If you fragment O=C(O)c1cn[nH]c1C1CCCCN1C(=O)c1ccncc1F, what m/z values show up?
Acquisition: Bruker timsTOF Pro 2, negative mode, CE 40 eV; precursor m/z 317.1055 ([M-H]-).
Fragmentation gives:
184.052:100 96.026:35[C5H3FN-] 117.045:14[C7H5N2-] 176.082:12[C9H10N3O-] 199.064:7 172.051:6 235.100:5[C11H12FN4O-] 144.057:5
